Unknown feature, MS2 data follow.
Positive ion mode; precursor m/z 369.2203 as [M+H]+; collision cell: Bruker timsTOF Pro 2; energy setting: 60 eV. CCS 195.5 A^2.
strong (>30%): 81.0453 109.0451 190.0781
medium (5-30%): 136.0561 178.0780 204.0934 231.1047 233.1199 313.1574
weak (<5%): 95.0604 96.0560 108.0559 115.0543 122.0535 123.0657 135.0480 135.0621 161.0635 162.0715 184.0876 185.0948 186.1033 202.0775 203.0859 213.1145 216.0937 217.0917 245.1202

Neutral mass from [M+H]+: 369.2203 - 1.0073 = 368.2130 Da.
A 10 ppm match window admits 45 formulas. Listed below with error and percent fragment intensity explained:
C20H25FN6 +1.5 ppm, 98%
C17H26F2N6O -1.6 ppm, 89%
C19H29FN2O4 +5.1 ppm, 67%
C17H29FN6S -7.7 ppm, 89%
C22H28N2O3 +8.2 ppm, 66%
Looks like C20H25FN6 is the answer: fragments fit, +1.5 ppm, RDBE 11.
The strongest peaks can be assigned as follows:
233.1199 C12H14FN4+, loss of C8H12N2
204.0934 C11H11FN3+, loss of C9H15N3
190.0781 C10H9FN3+, loss of C10H17N3
109.0451 C7H6F+, loss of C13H20N6; fluorobenzyl
81.0453 C4H5N2+, loss of C16H21FN4
Substructure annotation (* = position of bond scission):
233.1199 *N1CCn2c(Cc3ccccc3F)nnc2C1
109.0451 *Cc1ccccc1F
81.0453 *Cc1cnn(*)c1
We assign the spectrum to 1-tert-butyl-4-({3-[(2-fluorophenyl)methyl]-5H,6H,7H,8H-[1,2,4]triazolo[4,3-a]pyrazin-7-yl}methyl)-1H-pyrazole, formula C20H25FN6, SMILES CC(C)(C)n1cc(CN2CCn3c(Cc4ccccc4F)nnc3C2)cn1.
